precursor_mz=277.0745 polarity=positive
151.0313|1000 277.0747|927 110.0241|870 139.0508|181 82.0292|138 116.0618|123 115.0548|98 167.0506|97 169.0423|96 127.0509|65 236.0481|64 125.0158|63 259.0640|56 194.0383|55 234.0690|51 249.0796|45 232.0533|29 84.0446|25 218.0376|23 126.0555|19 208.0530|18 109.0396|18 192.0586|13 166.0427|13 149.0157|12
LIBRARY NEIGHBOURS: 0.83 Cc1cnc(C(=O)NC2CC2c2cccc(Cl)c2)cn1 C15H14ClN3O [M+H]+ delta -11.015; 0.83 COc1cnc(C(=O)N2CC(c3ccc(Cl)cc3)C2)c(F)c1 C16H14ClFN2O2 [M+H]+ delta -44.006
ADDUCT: [M+H]+
CANDIDATE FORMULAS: C7H13ClN8S (-0.1 ppm), C14H13ClN2O2 (+2.4 ppm), C9H14Cl2N6 (+5.5 ppm), C9H13ClF4N2O (+7.1 ppm), C15H8N4O2 (+9.0 ppm); 46 CHNOPSFCl formulas within 10 ppm
FORMULA: C14H13ClN2O2
FRAGMENTS: 151.0313 C9H8Cl+; 139.0508 C6H7N2O2+; 127.0509 C5H7N2O2+; 125.0158 C7H6Cl+; 116.0618 C9H8+; 115.0548 C9H7+; 110.0241 C5H4NO2+; 82.0292 C4H4NO+
SMILES: Cc1cc(C(=O)NC2CC2c2cccc(Cl)c2)on1
INSTRUMENT: Bruker timsTOF Pro 2
COLLISION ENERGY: 20 eV
